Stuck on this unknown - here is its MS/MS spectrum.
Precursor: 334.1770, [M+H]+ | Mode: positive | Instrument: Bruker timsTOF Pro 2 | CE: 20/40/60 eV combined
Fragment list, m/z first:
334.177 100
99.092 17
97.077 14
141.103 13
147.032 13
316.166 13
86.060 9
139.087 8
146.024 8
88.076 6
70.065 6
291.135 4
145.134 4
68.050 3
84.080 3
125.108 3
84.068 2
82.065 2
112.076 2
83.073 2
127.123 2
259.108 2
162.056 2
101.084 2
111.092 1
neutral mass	333.1689
formula	C17H23N3O4
smiles	COc1cc(C#N)ccc1OCC(=O)N1CCN(CC(C)O)CC1
